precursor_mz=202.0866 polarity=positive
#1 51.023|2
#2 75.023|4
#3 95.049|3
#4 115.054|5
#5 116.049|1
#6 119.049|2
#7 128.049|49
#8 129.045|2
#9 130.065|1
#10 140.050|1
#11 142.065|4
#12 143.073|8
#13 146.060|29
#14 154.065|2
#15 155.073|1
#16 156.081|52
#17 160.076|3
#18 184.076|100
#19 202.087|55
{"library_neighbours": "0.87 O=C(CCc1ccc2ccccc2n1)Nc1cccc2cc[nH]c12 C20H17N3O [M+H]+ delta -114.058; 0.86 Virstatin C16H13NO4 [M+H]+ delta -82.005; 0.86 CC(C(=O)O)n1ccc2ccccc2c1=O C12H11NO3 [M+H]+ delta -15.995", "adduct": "[M+H]+", "formula": "C12H11NO2", "rdbe": "8", "smiles": "O=C(O)CCc1ccc2ccccc2n1", "name": "2-quinolinepropanoic acid", "instrument": "Orbitrap ID-X, MSn scans merged into one pseudo-MS2", "collision_energy": "stepped or merged NCE 20/30/40/60"}
